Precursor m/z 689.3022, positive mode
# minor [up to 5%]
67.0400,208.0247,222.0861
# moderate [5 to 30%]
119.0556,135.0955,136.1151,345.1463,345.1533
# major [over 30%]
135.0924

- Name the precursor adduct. [2M+H]+
- Formula: C15H19F3N4O2
- Note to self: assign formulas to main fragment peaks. 345.1533 C15H20F3N4O2+
- Resolved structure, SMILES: Cn1ncc2c1CCCC2NC(=O)C1CC(=O)N(CC(F)(F)F)C1
- Instrument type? Bruker timsTOF Pro 2
- CE: 60 eV
- Collision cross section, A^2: 236.8
